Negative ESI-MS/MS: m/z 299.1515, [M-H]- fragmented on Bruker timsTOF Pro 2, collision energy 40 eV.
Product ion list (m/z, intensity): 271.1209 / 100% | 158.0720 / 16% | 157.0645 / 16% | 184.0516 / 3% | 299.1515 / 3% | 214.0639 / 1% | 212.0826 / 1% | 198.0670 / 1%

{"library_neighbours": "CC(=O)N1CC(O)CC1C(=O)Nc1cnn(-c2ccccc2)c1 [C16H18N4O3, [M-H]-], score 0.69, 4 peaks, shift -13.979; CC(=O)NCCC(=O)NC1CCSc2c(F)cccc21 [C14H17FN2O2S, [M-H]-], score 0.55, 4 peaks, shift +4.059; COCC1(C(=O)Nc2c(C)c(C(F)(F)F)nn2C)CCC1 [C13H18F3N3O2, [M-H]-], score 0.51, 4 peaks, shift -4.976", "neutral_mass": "300.1586", "candidate_formulas": "C16H20N4O2 (+0.5 ppm), C15H24O6 (+5.0 ppm), C12H26ClFN2O3 (-9.4 ppm); 27 CHNOPSFCl formulas within 10 ppm", "formula": "C16H20N4O2", "precursor_ion": "C16H19N4O2-", "fragments": "271.1209 C14H15N4O2-; 158.0720 C9H8N3-", "neutral_losses": "C2H4 (ethylene) to 271.1209", "smiles": "O=C(Nc1ccc2[nH]c(C3CCC3)nc2c1)C1CNCCO1"}
